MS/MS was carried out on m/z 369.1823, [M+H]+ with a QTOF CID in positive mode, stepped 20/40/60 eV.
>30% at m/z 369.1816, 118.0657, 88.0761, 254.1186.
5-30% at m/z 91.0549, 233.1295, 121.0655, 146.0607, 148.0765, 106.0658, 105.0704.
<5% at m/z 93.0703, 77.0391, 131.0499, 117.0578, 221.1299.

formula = C21H24N2O4
groups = amide; benzene ring; morpholine
smiles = C1COCCN1C(=O)Cc1ccc(NC(=O)COc2cccc(C)c2)cc1
